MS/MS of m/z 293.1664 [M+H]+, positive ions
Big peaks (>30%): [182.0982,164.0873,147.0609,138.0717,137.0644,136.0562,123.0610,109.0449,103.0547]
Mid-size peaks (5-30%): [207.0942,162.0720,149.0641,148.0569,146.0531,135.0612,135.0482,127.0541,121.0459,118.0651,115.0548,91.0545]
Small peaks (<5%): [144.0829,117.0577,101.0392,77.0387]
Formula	C16H21FN2O2
Fragments	182.0982 C10H13FNO+, 138.0717 C8H9FN+, 137.0644 C8H8FN+
Name	N-cyclopentyl-2-(4-fluorophenyl)morpholine-4-carboxamide
Smiles	O=C(NC1CCCC1)N1CCOC(c2ccc(F)cc2)C1
Instrument	Bruker timsTOF Pro 2
Collision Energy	40 eV
Ccs	172.9
